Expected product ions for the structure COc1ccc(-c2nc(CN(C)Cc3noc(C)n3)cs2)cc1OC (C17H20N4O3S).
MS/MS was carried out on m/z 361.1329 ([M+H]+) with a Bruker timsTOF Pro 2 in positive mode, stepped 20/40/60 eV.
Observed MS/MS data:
mass:
70.996,149.048,164.072,203.041,234.060,277.101,361.133
relative abundance:
3,2,23,2,100,24,7
